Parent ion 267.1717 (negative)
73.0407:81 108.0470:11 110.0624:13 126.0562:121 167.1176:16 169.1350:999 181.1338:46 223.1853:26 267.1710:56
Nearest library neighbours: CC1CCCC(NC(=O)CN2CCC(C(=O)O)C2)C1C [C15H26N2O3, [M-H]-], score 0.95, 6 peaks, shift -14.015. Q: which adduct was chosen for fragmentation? [M-H]-. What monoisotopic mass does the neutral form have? 268.1787. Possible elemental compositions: C14H24N2O3 (+1.1 ppm), C12H26F2N2S (+1.9 ppm), C7H21FN8O2 (+6.8 ppm); 10 CHNOPSFCl formulas within 10 ppm. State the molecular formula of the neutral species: C14H24N2O3. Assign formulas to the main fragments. 181.1338 C10H17N2O-; 169.1350 C9H17N2O-; 126.0562 C6H8NO2-; 73.0407 C2H5N2O-. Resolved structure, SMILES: C1CN(CC(=O)NC2CCCCCC2)CC1C(=O)O. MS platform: Bruker timsTOF Pro 2. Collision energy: 40 eV. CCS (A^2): 168.3.
